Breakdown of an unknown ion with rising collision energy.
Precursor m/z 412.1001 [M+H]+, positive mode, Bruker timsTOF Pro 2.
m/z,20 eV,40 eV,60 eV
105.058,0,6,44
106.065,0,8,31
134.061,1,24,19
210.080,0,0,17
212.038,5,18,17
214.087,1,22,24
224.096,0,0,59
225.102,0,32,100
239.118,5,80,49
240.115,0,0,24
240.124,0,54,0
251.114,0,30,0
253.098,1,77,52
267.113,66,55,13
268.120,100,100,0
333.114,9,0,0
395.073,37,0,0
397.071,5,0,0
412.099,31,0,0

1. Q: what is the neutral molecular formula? C17H21N3O5S2
2. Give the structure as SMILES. Cc1ccc(C(=O)Nc2cc(S(N)(=O)=O)cc(C)c2C)cc1NS(C)(=O)=O
